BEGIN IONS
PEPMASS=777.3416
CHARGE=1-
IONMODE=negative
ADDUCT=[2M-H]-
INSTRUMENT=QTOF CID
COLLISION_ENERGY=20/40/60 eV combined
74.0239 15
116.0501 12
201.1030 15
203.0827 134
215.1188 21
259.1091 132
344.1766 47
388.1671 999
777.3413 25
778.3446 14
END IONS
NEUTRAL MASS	389.1739
FORMULA	C23H23N3O3
CLASS	Carboxylic acids and derivatives
GROUPS	carboxylic acid; amide; benzene ring; indole
SMILES	O=C(CCCc1c[nH]c2ccccc12)NC(Cc1c[nH]c2ccccc12)C(=O)O
NAME	3-(1H-indol-3-yl)-2-[4-(1H-indol-3-yl)butanamido]propanoic acid
